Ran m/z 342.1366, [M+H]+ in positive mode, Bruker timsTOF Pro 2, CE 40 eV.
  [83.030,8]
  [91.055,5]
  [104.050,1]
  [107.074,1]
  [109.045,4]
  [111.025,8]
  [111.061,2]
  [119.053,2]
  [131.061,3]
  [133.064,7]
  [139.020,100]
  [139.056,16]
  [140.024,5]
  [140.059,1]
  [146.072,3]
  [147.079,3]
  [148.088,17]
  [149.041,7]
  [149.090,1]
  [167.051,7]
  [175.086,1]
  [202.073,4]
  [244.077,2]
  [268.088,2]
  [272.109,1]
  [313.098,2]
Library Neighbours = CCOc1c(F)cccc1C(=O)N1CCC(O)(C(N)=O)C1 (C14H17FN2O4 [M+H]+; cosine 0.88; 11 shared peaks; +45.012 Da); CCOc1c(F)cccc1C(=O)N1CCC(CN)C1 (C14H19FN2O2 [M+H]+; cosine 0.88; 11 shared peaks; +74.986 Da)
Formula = C17H16FN5O2
Diagnostic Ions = 109.045 = fluorobenzyl
Groups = amide; benzene ring; aryl fluoride
Smiles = n1cn(-c2cc(NC(=O)c3cccc(F)c3OCC)ccc2C)nn1
